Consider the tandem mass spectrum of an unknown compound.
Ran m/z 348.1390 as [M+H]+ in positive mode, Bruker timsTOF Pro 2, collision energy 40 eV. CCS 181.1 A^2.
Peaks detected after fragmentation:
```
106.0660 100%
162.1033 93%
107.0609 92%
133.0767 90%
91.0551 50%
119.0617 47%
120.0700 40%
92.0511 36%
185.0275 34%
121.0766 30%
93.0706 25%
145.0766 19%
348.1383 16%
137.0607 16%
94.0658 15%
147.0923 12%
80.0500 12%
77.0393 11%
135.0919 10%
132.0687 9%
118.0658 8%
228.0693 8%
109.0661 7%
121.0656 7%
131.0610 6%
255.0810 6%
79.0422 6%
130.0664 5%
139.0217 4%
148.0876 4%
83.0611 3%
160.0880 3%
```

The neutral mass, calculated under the [M+H]+ assumption, is 348.1390 - 1.0073 = 347.1317 Da.
Formula: C17H21N3O3S, +3.9 ppm, RDBE 9 (one of 70 candidates at 10 ppm).
Fragment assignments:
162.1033 C9H12N3+, loss of C8H10O3S
133.0767 C8H9N2+, loss of C9H13NO3S
119.0617 C7H7N2+, loss of C10H15NO3S
107.0609 C6H7N2+, loss of C11H15NO3S
106.0660 C7H8N+, loss of C10H14N2O3S
92.0511 C6H6N+, loss of C11H16N2O3S
91.0551 C7H7+, loss of C10H15N3O3S
This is 1-(2-methoxy-5-methylbenzenesulfonyl)-2-(pyridin-3-yl)piperazine (C17H21N3O3S): COc1ccc(C)cc1S(=O)(=O)N1CCNCC1c1cccnc1
